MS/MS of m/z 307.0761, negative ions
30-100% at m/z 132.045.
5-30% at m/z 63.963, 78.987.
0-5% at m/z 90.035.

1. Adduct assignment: [M-H]-
2. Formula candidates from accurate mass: C14H16N2O4S (+1.0 ppm), C16H17ClO4 (+6.0 ppm), C14H13FN2O5 (+8.2 ppm); 64 CHNOPSFCl formulas within 10 ppm
3. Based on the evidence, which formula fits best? C14H16N2O4S
4. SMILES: O=S1(=O)CCC(C)(NC(=O)c2cc3nc(C)ccc3o2)C1
5. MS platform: Bruker timsTOF Pro 2
6. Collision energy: 40 eV
7. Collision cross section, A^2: 175.2
